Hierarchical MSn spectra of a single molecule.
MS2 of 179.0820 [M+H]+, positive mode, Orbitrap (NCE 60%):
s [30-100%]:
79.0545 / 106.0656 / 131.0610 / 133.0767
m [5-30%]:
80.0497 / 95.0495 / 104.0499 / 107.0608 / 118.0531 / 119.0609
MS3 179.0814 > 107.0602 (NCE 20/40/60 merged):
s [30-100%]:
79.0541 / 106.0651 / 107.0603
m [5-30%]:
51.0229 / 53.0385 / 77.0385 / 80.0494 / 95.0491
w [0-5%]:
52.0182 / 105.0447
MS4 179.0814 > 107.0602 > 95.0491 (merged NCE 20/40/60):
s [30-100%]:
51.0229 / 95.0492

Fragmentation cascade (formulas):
C9H11N2O2+ -(C3H4O2)-> C6H7N2+
{"formula": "C9H10N2O2", "smiles": "O=C(O)C1CCc2ncncc2C1"}
